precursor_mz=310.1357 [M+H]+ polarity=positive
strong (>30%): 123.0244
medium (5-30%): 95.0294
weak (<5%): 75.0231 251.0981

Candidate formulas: C15H17F2N3O2 (-1.5 ppm), C18H16FN3O (+2.2 ppm), C18H19N3S (-5.0 ppm), C13H22F2NO3P (-6.8 ppm); 33 CHNOPSFCl formulas within 10 ppm. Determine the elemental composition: C18H16FN3O. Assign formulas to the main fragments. 123.0244 C7H4FO+, 95.0294 C6H4F+. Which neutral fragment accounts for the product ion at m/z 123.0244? C11H13N3. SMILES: Cc1ccc(-n2cc(C)cn2)c(NC(=O)c2ccccc2F)c1. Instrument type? Bruker timsTOF Pro 2. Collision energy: 40 eV. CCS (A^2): 171.6.
